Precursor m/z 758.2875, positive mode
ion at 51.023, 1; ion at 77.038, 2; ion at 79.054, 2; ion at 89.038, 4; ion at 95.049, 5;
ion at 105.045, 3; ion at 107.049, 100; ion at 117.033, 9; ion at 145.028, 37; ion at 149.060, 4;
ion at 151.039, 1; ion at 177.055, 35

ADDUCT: [M+NH4]+
NEUTRAL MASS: 740.2528
FORMULA: C34H44O18
PRECURSOR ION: C34H48NO18+
FRAGMENTS: 177.055 C10H9O3+; 149.060 C9H9O2+; 145.028 C9H5O2+; 117.033 C8H5O+; 107.049 C7H7O+; 95.049 C6H7O+; 89.038 C7H5+
DIAGNOSTIC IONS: 177.055 = feruloyl acylium; 107.049 = hydroxybenzyl; 77.038 = phenyl
CLASS: Carbohydrates and carbohydrate conjugates
SMILES: COc1cc(C=CC(=O)OC(C)(C)C(OC2OC(CO)C(O)C(O)C2O)C(=O)OCc2ccc(OC3OC(CO)C(O)C(O)C3O)cc2)ccc1O
INSTRUMENT: Orbitrap ID-X
COLLISION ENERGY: 60% (normalized)
